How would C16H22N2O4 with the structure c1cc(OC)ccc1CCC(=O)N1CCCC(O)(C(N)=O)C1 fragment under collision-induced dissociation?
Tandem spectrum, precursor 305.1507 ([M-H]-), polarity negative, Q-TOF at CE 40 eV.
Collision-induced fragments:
TALL at m/z 98.062 [C5H8NO-]; 143.082 [C6H11N2O2-].
MEDIUM at m/z 80.051 [C5H6N-]; 96.046 [C5H6NO-]; 125.072 [C6H9N2O-]; 143.088; 146.037 [C9H6O2-]; 175.076 [C11H11O2-].
SHORT at m/z 84.047 [C4H6NO-]; 93.037; 107.063 [C6H7N2-]; 159.045 [C10H7O2-]; 161.064; 260.132.
